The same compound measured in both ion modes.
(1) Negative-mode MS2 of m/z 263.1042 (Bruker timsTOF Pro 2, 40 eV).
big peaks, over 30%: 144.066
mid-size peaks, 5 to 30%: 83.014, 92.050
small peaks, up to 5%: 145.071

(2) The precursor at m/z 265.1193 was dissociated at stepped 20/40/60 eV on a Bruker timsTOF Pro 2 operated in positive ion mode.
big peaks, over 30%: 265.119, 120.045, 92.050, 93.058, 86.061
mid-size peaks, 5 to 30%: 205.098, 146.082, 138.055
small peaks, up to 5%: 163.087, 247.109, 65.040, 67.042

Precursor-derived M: 264.1115 from 263.1042 as [M-H]-; 264.1120 from 265.1193 as [M+H]+.
Give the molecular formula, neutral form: C13H16N2O4
Annotate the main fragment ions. from the [M-H]- precursor, 144.066 C6H10NO3-; 92.050 C6H6N-; 83.014 C4H3O2-
Assigned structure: O=C(O)CC1COCCN1C(=O)Cc1cccnc1
